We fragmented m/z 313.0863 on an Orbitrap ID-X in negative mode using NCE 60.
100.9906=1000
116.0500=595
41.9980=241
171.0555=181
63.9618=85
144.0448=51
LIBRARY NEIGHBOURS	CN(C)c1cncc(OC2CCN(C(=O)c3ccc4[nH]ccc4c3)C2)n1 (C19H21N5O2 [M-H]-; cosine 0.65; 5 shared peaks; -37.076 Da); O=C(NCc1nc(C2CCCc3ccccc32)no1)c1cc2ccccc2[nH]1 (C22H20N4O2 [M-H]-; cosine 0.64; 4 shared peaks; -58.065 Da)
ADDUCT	[M-H]-
NEUTRAL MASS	314.0934
FORMULA	C16H15ClN4O
FRAGMENTS	171.0555 C10H7N2O-; 144.0448 C9H6NO-; 116.0500 C8H6N-; 100.9906 C3H2ClN2-; 41.9980 CNO-
RDBE	11
SMILES	O=C(c1cc2ccccc2[nH]1)N1CC(Cn2cc(Cl)cn2)C1
